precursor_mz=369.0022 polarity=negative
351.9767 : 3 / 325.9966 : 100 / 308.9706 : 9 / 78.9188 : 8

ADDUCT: [M-H]-
NEUTRAL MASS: 370.0099
FORMULA: C13H15BrN4O2S
SMILES: NC(=O)NC1CCN(C(=O)c2cc3cc(Br)sc3[nH]2)CC1
INSTRUMENT: Bruker timsTOF Pro 2
COLLISION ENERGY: 40 eV
CCS: 174.4
